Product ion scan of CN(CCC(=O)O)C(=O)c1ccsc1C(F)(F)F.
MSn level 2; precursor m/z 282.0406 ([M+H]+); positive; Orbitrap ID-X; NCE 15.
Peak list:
Big peaks: 178.977 [C6H2F3OS+], 222.020 [C8H7F3NOS+], 264.030 [C10H9F3NO2S+]
Mid-size peaks: 262.034 [C10H10F2NO3S+], 282.041 [C10H11F3NO3S+]
Small peaks: 44.049 [C2H6N+]
